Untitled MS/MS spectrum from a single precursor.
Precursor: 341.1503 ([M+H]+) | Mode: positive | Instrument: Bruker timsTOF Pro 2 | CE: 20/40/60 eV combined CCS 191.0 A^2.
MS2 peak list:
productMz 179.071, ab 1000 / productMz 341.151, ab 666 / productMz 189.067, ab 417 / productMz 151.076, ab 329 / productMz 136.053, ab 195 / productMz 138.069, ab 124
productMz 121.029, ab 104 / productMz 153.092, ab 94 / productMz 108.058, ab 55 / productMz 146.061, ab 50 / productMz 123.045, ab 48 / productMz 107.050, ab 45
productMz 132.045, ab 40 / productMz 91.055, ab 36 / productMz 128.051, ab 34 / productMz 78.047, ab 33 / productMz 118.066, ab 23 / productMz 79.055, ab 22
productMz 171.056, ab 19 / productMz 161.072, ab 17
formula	C19H20N2O4
smiles	c1c(OC)c(OC)cc(C)c1C(=O)Nc1ccc2c(c1)C(=O)NCC2
name	4,5-dimethoxy-2-methyl-N-(1-oxo-1,2,3,4-tetrahydroisoquinolin-7-yl)benzamide
